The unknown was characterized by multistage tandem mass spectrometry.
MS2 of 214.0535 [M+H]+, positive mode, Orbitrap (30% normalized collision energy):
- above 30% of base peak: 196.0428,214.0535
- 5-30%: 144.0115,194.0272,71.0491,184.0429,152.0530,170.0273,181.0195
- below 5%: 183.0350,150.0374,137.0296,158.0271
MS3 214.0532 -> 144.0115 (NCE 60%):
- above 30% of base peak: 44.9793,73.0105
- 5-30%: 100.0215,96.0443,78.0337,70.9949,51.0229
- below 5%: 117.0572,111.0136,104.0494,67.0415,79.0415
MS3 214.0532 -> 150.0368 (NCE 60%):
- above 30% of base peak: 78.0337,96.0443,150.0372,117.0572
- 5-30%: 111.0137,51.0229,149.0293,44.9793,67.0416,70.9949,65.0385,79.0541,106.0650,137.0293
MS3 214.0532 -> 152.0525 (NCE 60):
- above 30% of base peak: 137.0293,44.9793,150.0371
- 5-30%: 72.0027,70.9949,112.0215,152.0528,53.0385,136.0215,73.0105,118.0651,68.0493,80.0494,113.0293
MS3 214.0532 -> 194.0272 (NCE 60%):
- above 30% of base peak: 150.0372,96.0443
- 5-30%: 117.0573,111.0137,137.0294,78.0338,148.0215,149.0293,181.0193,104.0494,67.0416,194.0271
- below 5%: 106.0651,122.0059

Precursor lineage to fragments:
C9H12NO3S+ -(C4H6O)-> C5H6NO2S+
C9H12NO3S+ -(CH4O3)-> C8H8NS+
C9H12NO3S+ -(CH2O3)-> C8H10NS+
C9H12NO3S+ -(H4O)-> C9H8NO2S+
- Give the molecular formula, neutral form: C9H11NO3S
- 2D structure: Cc1nc(C2CCCO2)sc1C(=O)O
